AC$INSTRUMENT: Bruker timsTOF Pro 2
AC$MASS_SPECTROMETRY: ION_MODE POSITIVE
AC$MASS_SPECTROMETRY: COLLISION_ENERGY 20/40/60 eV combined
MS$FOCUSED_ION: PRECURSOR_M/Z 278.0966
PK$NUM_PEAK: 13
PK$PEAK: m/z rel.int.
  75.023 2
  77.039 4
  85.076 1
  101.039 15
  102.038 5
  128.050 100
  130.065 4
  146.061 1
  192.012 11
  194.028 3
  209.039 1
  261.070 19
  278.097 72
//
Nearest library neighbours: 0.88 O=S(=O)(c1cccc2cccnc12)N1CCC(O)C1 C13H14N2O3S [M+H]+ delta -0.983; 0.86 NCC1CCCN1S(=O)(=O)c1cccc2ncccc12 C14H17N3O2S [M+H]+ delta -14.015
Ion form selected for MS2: [M+H]+
Proposed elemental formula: C13H15N3O2S
Determine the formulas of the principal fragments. 261.070 C13H13N2O2S+; 192.012 C9H6NO2S+; 130.065 C9H8N+; 128.050 C9H6N+; 77.039 C6H5+
Detected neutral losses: H3N (ammonia) to 261.070
Diagnostic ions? 77.039 = phenyl
How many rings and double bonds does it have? 8
Structure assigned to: 1-(quinoline-5-sulfonyl)pyrrolidin-3-amine
Q: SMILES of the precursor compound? NC1CCN(S(=O)(=O)c2cccc3ncccc23)C1
